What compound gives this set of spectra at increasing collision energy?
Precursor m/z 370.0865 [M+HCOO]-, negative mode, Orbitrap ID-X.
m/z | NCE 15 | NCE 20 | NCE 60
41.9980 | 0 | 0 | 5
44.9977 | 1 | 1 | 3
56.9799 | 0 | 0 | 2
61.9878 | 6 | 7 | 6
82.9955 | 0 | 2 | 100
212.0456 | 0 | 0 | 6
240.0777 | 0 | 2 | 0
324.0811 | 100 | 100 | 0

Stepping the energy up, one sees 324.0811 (C17H14N3O2S-) lose its lead to 82.9955 (C4H3S-).
Q: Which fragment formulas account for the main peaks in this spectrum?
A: 324.0811 C17H14N3O2S-; 82.9955 C4H3S-
Q: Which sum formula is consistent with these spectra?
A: C17H15N3O2S
Q: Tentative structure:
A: CCOc1ccc(-c2cccc(NC(=O)c3cccs3)c2)nn1
